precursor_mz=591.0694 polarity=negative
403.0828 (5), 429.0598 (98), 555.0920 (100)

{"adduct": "[M+Cl]-", "neutral_mass": "556.1006", "candidate_formulas": "C30H20O11 (-1.0 ppm), C18H28F3O12PS (+1.6 ppm), C23H25F5O6S2 (-2.3 ppm), C23H25O14P (+3.2 ppm), C29H27Cl2O5P (+4.8 ppm); 408 CHNOPSFCl formulas within 5 ppm", "formula": "C30H20O11", "fragments": "555.0920 C30H19O11-; 403.0828 C23H15O7-", "smiles": "O=C1c2c(O)cc(O)cc2OC(c2ccc(O)c(O)c2)C1c1c(O)cc(O)c2c(=O)cc(-c3ccc(O)cc3)oc12", "name": "3'-Hydroxy-Volkensiflavon", "instrument": "Orbitrap ID-X", "collision_energy": "15% (normalized)"}
